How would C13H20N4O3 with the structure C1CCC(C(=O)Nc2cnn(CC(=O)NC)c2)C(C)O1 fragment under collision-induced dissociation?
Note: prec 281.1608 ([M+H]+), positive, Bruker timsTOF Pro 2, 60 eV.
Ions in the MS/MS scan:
69.046 [29] "C3H5N2+"
72.045 [65] "C3H6NO+"
77.039 [27] "C6H5+"
79.055 [73] "C6H7+"
81.070 [60] "C6H9+"
94.041 [30] "C4H4N3+"
95.024 [30] "C4H3N2O+"
96.056 [87] "C4H6N3+"
98.071 [20] "C4H8N3+"
99.056 [31]
99.082 [28] "C6H11O+"
108.057 [59] "C5H6N3+"
120.057 [19] "C6H6N3+"
122.035 [100] "C5H4N3O+"
122.072 [24] "C6H8N3+"
125.083 [18] "C5H9N4+"
